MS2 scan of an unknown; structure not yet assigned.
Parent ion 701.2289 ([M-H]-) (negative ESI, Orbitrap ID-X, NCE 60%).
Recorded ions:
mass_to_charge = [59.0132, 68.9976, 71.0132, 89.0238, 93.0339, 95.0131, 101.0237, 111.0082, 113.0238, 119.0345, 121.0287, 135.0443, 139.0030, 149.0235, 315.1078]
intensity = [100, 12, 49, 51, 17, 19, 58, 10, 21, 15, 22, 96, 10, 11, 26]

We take [M-H]-, so the intact neutral weighs 701.2289 + 1.0073 = 702.2362 Da.
Neutral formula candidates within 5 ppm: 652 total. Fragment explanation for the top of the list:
C34H32F2N8O7 0.0 ppm, 100%
C37H44Cl2O9 -0.1 ppm, 100%
C36H44ClO10P +0.2 ppm, 100%
C31H42O18 -1.3 ppm, 100%
Fragment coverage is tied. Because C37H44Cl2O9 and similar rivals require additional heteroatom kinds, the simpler C31H42O18 is chosen (-1.3 ppm; RDBE 11).
What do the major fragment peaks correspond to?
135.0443 C8H7O2-, loss of C23H34O16
101.0237 C4H5O3-, loss of C27H36O15
89.0238 C3H5O3-, loss of C28H36O15
71.0132 C3H3O2-, loss of C28H38O16
59.0132 C2H3O2-, loss of C29H38O16; acetate or sugar cross-ring ion
What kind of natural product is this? Terpenoids > Monoterpenoids
source_family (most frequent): Oleaceae
The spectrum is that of Neonuezhenide, C31H42O18, SMILES CC=C1C(OC2OC(CO)C(O)C(O)C2O)OC=C(C(=O)OC)C1CC(=O)OCC1OC(OCCc2ccc(O)c(O)c2)C(O)C(O)C1O.
